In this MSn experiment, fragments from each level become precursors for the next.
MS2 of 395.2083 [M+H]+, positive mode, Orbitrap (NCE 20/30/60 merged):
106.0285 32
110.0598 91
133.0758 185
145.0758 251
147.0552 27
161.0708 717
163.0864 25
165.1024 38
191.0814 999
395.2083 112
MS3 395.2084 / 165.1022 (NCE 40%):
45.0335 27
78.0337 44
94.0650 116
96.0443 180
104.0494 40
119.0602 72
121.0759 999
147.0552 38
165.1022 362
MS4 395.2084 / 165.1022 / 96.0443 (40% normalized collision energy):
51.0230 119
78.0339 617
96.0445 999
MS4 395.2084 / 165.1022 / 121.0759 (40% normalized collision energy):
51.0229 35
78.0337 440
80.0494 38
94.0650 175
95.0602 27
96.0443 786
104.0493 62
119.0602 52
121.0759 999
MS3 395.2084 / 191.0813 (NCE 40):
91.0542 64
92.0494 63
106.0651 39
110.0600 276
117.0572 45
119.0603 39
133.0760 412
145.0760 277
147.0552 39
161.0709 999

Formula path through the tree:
C22H27N4O3+, minus C13H14N2O2 gives C9H13N2O+, minus C4H7N gives C5H6NO+
C22H27N4O3+, minus C13H14N2O2 gives C9H13N2O+, minus C2H4O gives C7H9N2+
C22H27N4O3+, minus C12H16N2O gives C10H11N2O2+
1. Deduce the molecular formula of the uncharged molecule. C22H26N4O3
2. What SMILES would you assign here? Cc1ccc(N2CCCC(NC(=O)c3cccnc3N3CCOCC3)C2=O)cc1
